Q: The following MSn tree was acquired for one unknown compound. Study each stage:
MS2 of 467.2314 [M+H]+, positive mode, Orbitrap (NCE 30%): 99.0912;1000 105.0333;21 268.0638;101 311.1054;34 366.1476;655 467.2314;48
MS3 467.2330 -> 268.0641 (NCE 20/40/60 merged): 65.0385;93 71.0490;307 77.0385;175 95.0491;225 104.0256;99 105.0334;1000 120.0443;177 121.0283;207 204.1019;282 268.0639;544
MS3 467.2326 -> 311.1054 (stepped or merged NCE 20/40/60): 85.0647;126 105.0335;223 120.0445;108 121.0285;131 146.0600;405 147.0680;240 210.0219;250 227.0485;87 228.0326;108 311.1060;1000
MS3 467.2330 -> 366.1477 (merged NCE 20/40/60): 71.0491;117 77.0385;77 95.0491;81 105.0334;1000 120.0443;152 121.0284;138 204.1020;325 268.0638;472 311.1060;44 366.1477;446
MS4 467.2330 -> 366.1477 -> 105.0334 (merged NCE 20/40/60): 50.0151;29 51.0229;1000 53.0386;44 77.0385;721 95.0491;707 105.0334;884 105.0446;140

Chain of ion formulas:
C22H35N4O5S+ -(C10H21N3O)-> C12H14NO4S+
C22H35N4O5S+ -(C8H16N2O)-> C14H19N2O4S+
C22H35N4O5S+ -(C5H11NO)-> C17H24N3O4S+ -(C10H19N3O3S)-> C7H5O+
Q: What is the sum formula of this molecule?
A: C22H34N4O5S
Q: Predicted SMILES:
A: CCC(C)NC(=O)CN1CCN(C(=O)c2ccc(S(=O)(=O)NCC3CCCO3)cc2)CC1
